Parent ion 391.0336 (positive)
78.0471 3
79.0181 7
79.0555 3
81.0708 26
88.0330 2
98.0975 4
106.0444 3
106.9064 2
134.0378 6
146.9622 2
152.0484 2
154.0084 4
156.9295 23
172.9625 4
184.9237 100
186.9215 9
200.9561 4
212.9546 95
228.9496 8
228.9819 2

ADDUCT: [M+H]+
FORMULA: C14H19BrN2O4S
FRAGMENTS: 212.9546 C8H6BrO2+, 184.9237 C6H2BrO2+, 156.9295 C5H2BrO+, 134.0378 C8H6O2+, 81.0708 C6H9+
SMILES: NCC1CCCC1NS(=O)(=O)c1cc2c(cc1Br)OCCO2
NAME: N-[2-(aminomethyl)cyclopentyl]-7-bromo-2,3-dihydro-1,4-benzodioxine-6-sulfonamide
INSTRUMENT: Bruker timsTOF Pro 2
COLLISION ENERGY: 60 eV
CCS: 180.8
